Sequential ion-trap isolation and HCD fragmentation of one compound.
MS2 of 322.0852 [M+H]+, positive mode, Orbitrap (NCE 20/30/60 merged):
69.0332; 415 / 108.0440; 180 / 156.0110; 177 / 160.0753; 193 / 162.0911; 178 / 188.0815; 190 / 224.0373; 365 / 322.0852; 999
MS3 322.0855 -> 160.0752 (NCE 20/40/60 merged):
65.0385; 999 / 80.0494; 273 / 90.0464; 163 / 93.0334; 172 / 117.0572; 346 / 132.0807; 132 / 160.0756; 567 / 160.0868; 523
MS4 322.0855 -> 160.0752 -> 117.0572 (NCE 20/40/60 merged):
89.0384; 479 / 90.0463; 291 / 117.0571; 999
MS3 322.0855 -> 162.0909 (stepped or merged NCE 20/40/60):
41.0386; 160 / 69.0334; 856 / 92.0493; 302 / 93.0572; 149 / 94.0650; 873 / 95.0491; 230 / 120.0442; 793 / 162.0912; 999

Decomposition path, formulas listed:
C14H16N3O4S+ -(C4H6N2O3S)-> C10H10NO+ -(C2H3O)-> C8H7N+
C14H16N3O4S+ -(C4H4N2O3S)-> C10H12NO+
Neutral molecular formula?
C14H15N3O4S
Canonical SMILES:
O=S(=O)(Nc1cc(C)on1)c1ccc(NC(=O)C2CC2)cc1
